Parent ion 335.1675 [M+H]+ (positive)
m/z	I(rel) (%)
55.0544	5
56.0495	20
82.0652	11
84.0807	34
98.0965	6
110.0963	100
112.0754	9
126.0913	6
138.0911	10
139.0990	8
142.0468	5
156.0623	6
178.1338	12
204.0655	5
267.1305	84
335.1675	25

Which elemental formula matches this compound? C17H20F2N4O. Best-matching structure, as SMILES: CC(C(=O)Nc1ccc(F)c(F)c1)N1CCCC(n2cccn2)C1. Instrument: Orbitrap ID-X. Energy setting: stepped or merged NCE 20/30/60.
